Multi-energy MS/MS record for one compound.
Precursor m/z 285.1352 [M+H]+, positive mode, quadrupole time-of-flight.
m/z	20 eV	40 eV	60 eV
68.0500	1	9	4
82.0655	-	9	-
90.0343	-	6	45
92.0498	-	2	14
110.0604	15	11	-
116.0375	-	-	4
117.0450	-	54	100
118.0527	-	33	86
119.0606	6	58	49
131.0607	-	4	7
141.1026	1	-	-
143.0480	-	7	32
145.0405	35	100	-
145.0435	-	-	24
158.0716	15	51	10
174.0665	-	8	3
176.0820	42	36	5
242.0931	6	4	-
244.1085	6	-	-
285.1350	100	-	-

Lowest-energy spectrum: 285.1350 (C15H17N4O2+) on top. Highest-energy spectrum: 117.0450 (C7H5N2+) on top.
1. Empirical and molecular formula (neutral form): C15H16N4O2
2. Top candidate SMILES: Cc1noc(C)c1CN(C)C(=O)c1ccc2[nH]cnc2c1
